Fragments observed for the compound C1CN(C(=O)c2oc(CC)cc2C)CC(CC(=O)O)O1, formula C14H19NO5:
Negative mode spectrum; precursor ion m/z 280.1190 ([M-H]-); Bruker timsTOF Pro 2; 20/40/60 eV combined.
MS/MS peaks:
109.0666	77
153.0560	100
196.0977	11
280.1202	27
